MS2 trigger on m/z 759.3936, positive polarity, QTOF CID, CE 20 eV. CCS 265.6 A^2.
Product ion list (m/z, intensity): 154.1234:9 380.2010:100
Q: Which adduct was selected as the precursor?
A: [2M+H]+
Q: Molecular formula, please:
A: C19H29N3O3S
Q: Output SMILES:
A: CN(C)C(=O)C1CCCC(NC2CCCc3ccc(S(N)(=O)=O)cc32)C1
